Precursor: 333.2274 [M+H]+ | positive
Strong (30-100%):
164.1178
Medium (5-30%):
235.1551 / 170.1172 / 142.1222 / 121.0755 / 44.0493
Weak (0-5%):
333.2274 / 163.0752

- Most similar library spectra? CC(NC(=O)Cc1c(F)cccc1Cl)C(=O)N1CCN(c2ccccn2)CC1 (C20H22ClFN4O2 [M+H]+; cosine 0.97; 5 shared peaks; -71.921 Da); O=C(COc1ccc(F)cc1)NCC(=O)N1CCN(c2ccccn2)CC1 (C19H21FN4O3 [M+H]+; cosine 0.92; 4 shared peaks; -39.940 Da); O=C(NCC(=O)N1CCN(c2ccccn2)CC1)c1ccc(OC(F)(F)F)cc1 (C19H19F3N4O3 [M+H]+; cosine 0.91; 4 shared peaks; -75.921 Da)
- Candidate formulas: C18H28N4O2 (-3.3 ppm), C16H27F3N4 (+4.0 ppm), C18H33FO2S (+4.8 ppm); 9 CHNOPSFCl formulas within 5 ppm
- What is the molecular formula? C18H28N4O2
- Any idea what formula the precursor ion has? C18H29N4O2+
- Key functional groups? amide, pyridine, piperazine
- SMILES: CC(NC(=O)CC(C)(C)C)C(=O)N1CCN(c2ccccn2)CC1
- Substance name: 3,3-DIMETHYL-N-{1-OXO-1-[4-(PYRIDIN-2-YL)PIPERAZIN-1-YL]PROPAN-2-YL}BUTANAMIDE
- MS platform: Orbitrap ID-X
- Energy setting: 30% (normalized)
